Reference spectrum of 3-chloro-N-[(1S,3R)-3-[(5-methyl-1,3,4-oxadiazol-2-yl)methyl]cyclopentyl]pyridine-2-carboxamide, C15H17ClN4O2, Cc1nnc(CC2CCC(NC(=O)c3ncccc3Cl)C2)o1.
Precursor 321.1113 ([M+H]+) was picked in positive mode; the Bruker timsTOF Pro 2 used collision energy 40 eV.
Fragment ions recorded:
mz_values: [67.0554,76.0192,79.0554,81.0711,99.0561,111.9955,123.0930,130.0063,139.0057,139.9904,157.0172,165.1031,261.0914]
intensity_values: [3,2,2,3,69,100,5,5,3,78,11,89,5]
ann: ["C5H7+","C5H2N+","C6H7+","C6H9+","C4H7N2O+","C5H3ClN+","C7H11N2+",null,"C6H4ClN2+","C6H3ClNO+","C6H6ClN2O+","C9H13N2O+","C13H14ClN4+"]
Collision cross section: 168.8
